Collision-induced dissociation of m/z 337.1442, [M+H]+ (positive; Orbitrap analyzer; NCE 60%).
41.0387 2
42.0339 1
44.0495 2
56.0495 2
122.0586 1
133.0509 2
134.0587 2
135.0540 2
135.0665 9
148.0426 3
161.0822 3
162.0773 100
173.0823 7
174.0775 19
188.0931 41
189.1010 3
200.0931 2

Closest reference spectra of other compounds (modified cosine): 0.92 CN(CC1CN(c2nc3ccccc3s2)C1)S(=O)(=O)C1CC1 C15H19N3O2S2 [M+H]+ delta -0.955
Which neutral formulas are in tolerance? C14H20N6O2S (+0.2 ppm), C13H22ClFN4O3 (+1.4 ppm), C12H22FN4O4P (+1.9 ppm), C13H24F4O3S (-3.9 ppm), C9H20F4N6OS (+4.1 ppm); 31 CHNOPSFCl formulas within 5 ppm
Which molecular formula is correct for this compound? C14H20N6O2S
Structure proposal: CN(CC1CN(c2ncnc3ncn(C)c23)C1)S(=O)(=O)C1CC1
